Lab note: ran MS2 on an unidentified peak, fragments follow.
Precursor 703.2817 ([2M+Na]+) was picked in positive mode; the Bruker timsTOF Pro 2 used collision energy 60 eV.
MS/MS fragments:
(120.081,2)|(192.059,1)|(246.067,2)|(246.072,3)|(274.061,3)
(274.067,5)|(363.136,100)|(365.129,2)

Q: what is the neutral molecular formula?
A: C16H24N2O4S
Q: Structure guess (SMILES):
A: CCS(=O)(=O)NCC(=O)N1CC(c2ccccc2)OCC1(C)C
Q: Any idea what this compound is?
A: N-[2-(5,5-dimethyl-2-phenylmorpholin-4-yl)-2-oxoethyl]ethane-1-sulfonamide
